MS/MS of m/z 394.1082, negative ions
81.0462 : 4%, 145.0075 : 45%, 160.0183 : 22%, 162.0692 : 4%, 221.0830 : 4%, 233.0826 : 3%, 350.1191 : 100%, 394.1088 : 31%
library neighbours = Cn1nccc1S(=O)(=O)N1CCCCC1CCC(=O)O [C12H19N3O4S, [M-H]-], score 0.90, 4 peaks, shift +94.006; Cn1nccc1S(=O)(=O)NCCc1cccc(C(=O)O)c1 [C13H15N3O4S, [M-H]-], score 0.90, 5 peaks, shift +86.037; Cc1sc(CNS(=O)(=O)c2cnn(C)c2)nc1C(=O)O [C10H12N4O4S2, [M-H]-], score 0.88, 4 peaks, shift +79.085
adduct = [M-H]-
candidate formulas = C17H21N3O6S (+0.9 ppm), C10H27ClN5O5PS (-1.1 ppm), C11H27Cl2N5O4S (-1.5 ppm), C21H21N3OS2 (+7.3 ppm); 149 CHNOPSFCl formulas within 10 ppm
formula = C17H21N3O6S
precursor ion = C17H20N3O6S-
rdbe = 9
smiles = S(=O)(=O)(c1ccnn1C)N1CCc2cc(OC)c(OC)cc2C1CC(=O)O
instrument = Bruker timsTOF Pro 2
collision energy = 20 eV
ccs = 191.9
